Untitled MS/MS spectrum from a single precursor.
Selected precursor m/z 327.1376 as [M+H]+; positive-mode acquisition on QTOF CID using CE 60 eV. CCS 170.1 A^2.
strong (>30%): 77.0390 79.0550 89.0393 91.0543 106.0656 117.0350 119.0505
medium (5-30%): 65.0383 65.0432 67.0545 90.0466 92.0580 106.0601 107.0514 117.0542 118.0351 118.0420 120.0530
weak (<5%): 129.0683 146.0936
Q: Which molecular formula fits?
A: C15H22N2O4S
Q: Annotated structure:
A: CCN(CC1CCOC1)S(=O)(=O)c1ccc(C)c(C(N)=O)c1
